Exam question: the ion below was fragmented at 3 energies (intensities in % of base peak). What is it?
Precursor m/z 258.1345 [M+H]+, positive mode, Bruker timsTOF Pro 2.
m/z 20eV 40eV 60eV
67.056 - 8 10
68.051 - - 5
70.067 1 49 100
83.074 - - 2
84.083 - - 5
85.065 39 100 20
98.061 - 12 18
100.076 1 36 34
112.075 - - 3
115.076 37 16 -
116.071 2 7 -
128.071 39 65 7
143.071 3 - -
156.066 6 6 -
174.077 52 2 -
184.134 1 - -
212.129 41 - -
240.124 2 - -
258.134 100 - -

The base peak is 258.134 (C12H20NO5+) when the collision energy is low and 70.067 (C4H8N+) when it is high.
{"formula": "C12H19NO5", "name": "1-{2-[(oxolan-2-yl)methoxy]acetyl}pyrrolidine-2-carboxylic acid", "smiles": "O=C(O)C1CCCN1C(=O)COCC1CCCO1"}
